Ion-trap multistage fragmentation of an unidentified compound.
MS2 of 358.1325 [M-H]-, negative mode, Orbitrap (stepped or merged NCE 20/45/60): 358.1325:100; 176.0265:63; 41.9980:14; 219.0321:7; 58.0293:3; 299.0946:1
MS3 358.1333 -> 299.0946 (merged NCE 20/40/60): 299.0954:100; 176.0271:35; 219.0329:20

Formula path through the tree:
C19H21ClN3O2- -(C2H5NO)-> C17H16ClN2O-
So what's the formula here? C19H22ClN3O2. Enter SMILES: CC(=O)NC1CCC(NC(=O)c2cc(-c3ccc(Cl)cc3)c[nH]2)CC1. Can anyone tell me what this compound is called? 4-(4-chlorophenyl)-N-(4-acetamidocyclohexyl)-1H-pyrrole-2-carboxamide.
